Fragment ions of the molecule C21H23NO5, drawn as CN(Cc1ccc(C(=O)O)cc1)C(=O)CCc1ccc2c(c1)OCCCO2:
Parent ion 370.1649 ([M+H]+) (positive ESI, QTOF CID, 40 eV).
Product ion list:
- dominant [over 30%]: 163.076 [C10H11O2+], 135.045 [C8H7O2+]
- intermediate [5 to 30%]: 166.087 [C9H12NO2+], 107.050 [C7H7O+]
- minor [up to 5%]: 205.086 [C12H13O3+], 177.092 [C11H13O2+], 148.077 [C9H10NO+], 135.082 [C9H11O+], 123.045 [C7H7O2+], 117.071 [C9H9+], 77.040 [C6H5+]
Ion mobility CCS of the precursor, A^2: 191.9
